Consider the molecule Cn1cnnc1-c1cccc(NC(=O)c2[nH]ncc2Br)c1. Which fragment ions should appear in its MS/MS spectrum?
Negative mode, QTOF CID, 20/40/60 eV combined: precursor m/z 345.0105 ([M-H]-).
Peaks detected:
<5%: m/z 274.9939
5-30%: m/z 117.9294
>30%: m/z 345.0099; 144.9404; 78.9188
CCS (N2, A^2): 174.4
